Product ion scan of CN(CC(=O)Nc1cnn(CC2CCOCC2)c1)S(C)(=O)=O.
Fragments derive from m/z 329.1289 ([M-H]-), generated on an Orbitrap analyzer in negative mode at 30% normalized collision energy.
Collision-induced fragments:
63.9619=8%;78.9853=69%;148.0067=5%;251.1505=100%;329.1282=12%
